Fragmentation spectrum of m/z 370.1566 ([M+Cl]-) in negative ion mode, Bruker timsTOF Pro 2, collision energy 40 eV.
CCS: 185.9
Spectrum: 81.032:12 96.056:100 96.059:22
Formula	C15H22FN7O
Precursor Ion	C15H22ClFN7O-
Smiles	Cn1cc(CN2CC(F)CC2CNC(=O)Nc2ccnn2C)cn1
